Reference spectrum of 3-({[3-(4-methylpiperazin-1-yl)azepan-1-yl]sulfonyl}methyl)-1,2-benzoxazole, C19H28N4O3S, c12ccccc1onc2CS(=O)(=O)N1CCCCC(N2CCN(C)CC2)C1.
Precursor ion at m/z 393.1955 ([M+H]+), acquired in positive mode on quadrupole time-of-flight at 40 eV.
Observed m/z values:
81.0705 -- 20; 96.0815 -- 19; 97.0892 -- 19; 98.0953 -- 19; 110.0973 -- 36; 132.0452 -- 100; 144.0487 -- 23; 175.0874 -- 16; 225.0336 -- 23; 229.1346 -- 28; 293.0960 -- 16; 393.1965 -- 22
